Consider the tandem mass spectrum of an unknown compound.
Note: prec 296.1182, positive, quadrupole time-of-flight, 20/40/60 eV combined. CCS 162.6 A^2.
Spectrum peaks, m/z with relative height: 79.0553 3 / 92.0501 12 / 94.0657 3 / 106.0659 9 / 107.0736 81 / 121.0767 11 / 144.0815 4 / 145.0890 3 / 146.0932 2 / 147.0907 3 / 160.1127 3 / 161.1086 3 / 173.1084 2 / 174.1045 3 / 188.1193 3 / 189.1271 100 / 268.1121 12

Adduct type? [M+H]+
Assign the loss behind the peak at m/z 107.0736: C5H9N4O2S
Which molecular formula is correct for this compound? C12H17N5O2S
What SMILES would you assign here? Cc1ccnc(Cn2nnc(C(C)(C)S(C)(=O)=O)n2)c1
